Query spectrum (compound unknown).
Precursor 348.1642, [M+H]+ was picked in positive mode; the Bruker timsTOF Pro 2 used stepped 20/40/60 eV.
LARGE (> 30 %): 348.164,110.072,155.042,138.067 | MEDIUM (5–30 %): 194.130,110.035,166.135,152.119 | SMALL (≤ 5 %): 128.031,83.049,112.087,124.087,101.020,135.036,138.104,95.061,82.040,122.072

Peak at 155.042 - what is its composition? C7H5F2N2+
Give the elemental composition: C17H19F2N5O
Sum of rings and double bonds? 10
Anyone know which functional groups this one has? amide, benzene ring, imidazole, pyrazole, aryl fluoride
Translate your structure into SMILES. CCn1cc(NC(=O)C(C(C)C)n2cnc3cc(F)c(F)cc32)cn1
